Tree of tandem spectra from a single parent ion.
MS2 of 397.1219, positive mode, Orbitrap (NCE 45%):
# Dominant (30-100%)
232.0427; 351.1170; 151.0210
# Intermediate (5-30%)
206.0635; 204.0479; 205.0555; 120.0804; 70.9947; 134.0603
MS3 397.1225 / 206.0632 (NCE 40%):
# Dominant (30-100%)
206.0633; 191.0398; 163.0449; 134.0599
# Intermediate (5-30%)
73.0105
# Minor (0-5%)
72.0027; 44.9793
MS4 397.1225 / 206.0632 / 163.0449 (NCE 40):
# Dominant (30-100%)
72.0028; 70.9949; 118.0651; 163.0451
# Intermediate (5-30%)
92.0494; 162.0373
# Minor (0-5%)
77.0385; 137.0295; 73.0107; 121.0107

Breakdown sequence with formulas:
C21H21N2O4S+, minus C10H9NO3 gives C11H12NOS+, minus C2H3O gives C9H9NS+
adduct	[M+H]+
formula	C21H20N2O4S
class	Carboxylic acids and derivatives / Amino acids, peptides, and analogues
smiles	COc1cccc(-c2nc(C)c(C(=O)NC(Cc3ccccc3)C(=O)O)s2)c1
name	EiM08-12838
